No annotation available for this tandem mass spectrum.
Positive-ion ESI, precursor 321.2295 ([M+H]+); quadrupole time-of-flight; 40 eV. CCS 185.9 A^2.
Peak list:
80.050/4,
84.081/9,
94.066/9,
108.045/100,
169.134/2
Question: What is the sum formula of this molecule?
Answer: C17H28N4O2
Question: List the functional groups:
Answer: amide, tertiary amine, piperidine
Question: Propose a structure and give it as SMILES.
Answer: CC(C)NC(=O)CN(C)C1CCN(C(=O)c2cccn2C)CC1
